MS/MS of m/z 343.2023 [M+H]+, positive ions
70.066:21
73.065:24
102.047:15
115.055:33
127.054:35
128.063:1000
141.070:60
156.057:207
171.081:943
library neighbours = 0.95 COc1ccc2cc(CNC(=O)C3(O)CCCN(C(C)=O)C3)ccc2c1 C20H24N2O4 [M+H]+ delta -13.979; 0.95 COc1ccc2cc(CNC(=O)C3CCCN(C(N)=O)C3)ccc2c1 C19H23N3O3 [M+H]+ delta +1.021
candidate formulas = C20H26N2O3 (+2.0 ppm), C18H28F2N2S (+2.6 ppm), C16H32ClFO4 (-6.7 ppm); 40 CHNOPSFCl formulas within 10 ppm
formula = C20H26N2O3
name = 3-cyclopropyl-3-(4-hydroxybutyl)-1-[(6-methoxynaphthalen-2-yl)methyl]urea
smiles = COc1ccc2cc(CNC(=O)N(CCCCO)C3CC3)ccc2c1
instrument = Bruker timsTOF Pro 2
collision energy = 60 eV
ccs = 188.9
